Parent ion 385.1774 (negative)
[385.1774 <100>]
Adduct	[M+Cl]-
Formula	C20H30O5
Instrument	Orbitrap ID-X
Collision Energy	NCE 20%
